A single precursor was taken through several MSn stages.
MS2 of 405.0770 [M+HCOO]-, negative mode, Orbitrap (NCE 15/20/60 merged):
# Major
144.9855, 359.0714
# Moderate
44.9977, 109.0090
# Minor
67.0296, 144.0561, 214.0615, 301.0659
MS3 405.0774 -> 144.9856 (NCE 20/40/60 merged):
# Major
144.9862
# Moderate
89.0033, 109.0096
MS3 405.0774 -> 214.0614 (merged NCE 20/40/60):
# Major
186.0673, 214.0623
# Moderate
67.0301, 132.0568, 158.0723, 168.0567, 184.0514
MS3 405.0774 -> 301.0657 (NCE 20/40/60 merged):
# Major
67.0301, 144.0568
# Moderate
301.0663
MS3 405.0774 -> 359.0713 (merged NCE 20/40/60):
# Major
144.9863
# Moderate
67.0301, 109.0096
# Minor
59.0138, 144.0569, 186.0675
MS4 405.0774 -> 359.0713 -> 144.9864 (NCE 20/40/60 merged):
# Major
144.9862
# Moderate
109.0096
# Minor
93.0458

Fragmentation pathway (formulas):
C18H15ClFN4O4- -(C12H12N4O3)-> C6H3ClFO-
C18H15ClFN4O4- -(C7H7ClFNO2)-> C11H8N3O2-
C18H15ClFN4O4- -(CH2O2)-> C17H13ClFN4O2- -(C11H10N4O)-> C6H3ClFO-
1. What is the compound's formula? C17H14ClFN4O2
2. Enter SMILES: O=C(COc1ccc(F)cc1Cl)NCc1ccc(-n2ccnc2)nc1
